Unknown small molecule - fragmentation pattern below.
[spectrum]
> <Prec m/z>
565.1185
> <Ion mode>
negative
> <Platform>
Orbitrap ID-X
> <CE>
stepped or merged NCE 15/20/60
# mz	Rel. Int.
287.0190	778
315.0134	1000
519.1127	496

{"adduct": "[M+HCOO]-", "formula": "C24H24O13", "smiles": "COc1c(O)cc(-c2oc3cc(O)cc(O)c3c(=O)c2OC2OC(C)C(OC(C)=O)C(O)C2O)cc1O", "reported_from": "Syzygium cumini"}
